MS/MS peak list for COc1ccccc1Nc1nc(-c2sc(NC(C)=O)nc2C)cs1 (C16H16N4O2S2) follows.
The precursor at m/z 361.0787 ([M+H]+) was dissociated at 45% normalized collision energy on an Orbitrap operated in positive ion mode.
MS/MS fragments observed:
# m/z, intensity
112.022, 458
128.983, 70
138.025, 129
143.994, 87
153.978, 84
154.043, 369
165.024, 88
168.989, 61
169.997, 99
171.005, 657
186.016, 375
228.028, 70
229.043, 67
260.086, 76
262.023, 491
271.065, 93
277.047, 66
302.042, 52
304.045, 103
319.068, 1000
